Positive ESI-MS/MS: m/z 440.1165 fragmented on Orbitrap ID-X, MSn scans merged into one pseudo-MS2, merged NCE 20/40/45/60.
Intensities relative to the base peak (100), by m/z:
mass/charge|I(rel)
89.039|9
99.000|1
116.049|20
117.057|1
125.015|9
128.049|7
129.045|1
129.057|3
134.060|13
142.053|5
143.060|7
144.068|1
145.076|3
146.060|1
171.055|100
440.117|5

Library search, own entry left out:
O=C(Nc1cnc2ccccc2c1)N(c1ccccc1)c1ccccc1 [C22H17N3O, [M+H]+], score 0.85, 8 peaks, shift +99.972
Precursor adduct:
[M+H]+
Theoretical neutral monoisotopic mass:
439.1088
Which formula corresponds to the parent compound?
C26H18ClN3O2
Fragmentation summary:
171.055 C10H7N2O+, 125.015 C7H6Cl+, 116.049 C8H6N+
Which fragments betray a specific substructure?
125.015 = chlorobenzyl
Identify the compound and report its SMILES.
O=C(Nc1ccc2ncccc2c1)C(=O)c1cn(Cc2ccc(Cl)cc2)c2ccccc12
What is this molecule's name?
Entasobulin
